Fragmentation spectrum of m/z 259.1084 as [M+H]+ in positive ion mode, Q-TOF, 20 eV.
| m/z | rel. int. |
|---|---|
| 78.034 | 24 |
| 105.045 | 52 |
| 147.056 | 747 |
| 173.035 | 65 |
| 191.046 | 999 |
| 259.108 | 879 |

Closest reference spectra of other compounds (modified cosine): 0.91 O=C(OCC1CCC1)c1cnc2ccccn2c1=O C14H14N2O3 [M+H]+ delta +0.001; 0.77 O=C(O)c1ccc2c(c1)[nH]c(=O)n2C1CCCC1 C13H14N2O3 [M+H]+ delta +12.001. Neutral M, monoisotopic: 258.1004. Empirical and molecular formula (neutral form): C14H14N2O3. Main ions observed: 191.046 C9H7N2O3+; 173.035 C9H5N2O2+; 147.056 C8H7N2O+. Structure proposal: C=C(C)CCOC(=O)c1cnc2ccccn2c1=O. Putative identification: 3-methylbut-3-en-1-yl 4-oxo-4H-pyrido[1,2-a]pyrimidine-3-carboxylate.
